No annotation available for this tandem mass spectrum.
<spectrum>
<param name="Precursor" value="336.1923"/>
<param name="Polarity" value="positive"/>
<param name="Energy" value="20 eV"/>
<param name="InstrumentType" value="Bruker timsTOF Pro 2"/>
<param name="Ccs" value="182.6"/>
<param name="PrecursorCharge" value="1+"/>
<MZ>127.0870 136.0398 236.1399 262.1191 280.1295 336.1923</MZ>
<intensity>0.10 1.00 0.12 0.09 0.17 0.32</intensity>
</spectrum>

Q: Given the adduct [M+H]+, what is the neutral mass? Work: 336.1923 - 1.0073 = 335.1850 Da.
Of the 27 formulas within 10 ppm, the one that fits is C17H25N3O4 (+1.5 ppm, RDBE 7).
Product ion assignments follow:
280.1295 C13H18N3O4+, loss of butene (C4H8)
262.1191 C13H16N3O3+, loss of C4H10O
236.1399 C12H18N3O2+, loss of C5H8O2
136.0398 C7H6NO2+, loss of C10H20N2O2
127.0870 C6H11N2O+, loss of C11H15NO3
Parts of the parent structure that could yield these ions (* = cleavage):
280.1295 *OC(=O)N1CCCN(C(=O)c2ccc(OC)nc2)CC1
262.1191 *C(=O)N1CCCN(C(=O)c2ccc(OC)nc2)CC1
236.1399 *N1CCCN(C(=O)c2ccc(OC)nc2)CC1
136.0398 *C(=O)c1ccc(OC)nc1
ID: C1CCN(C(=O)c2ccc(OC)nc2)CCN1C(=O)OCC(C)C  FORMULA: C17H25N3O4
